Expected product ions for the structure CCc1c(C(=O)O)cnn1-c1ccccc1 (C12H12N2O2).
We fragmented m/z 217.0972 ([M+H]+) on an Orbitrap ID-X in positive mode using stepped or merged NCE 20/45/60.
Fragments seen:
77.0383 5 C6H5+
91.0539 10
95.0488 12
104.0491 4
105.0444 3 C6H5N2+
116.0492 3
117.0570 7
118.0648 12
130.0649 4
132.0805 8
145.0757 17 C9H9N2+
157.0758 4 C10H9N2+
158.0835 6 C10H10N2+
171.0552 4 C10H7N2O+
173.1072 10 C11H13N2+
217.0971 100 C12H13N2O2+
